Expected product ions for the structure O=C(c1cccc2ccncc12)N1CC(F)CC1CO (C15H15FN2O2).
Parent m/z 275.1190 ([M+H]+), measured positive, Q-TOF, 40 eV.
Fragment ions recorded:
103.0546=3
128.0498=42 <C9H6N+>
129.0575=39 <C9H7N+>
130.0653=23 <C9H8N+>
156.0448=74 <C10H6NO+>
158.0604=100 <C10H8NO+>
174.0553=14
275.1194=6 <C15H16FN2O2+>
